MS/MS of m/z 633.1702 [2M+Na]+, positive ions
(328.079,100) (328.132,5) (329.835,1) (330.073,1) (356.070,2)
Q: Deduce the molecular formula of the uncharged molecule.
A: C13H17F2NO3S
Q: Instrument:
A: Bruker timsTOF Pro 2
Q: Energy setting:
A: 40 eV
Q: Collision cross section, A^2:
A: 235.0
